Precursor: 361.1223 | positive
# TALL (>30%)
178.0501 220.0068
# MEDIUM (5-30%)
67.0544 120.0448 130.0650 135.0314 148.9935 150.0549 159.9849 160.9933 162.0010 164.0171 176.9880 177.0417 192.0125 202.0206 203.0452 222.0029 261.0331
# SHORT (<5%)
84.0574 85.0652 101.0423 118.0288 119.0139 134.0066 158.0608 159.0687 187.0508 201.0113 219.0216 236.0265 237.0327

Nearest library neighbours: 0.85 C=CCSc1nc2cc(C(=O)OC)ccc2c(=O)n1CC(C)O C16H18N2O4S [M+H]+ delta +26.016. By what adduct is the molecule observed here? [M+H]+. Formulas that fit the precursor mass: C18H20N2O4S (+1.8 ppm), C16H22FO6P (+3.4 ppm), C13H27Cl2N2O3P (+3.9 ppm), C18H17FN2O5 (+8.0 ppm); 107 CHNOPSFCl formulas within 10 ppm. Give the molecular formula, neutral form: C18H20N2O4S. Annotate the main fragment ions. 261.0331 C12H9N2O3S+; 220.0068 C10H6NO3S+; 203.0452 C10H7N2O3+; 202.0206 C10H6N2OS+; 67.0544 C5H7+. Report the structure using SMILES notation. C=CCSc1nc2cc(C(=O)OC)ccc2c(=O)n1CC1CCCO1. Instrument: Bruker timsTOF Pro 2. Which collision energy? 60 eV. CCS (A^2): 183.8.
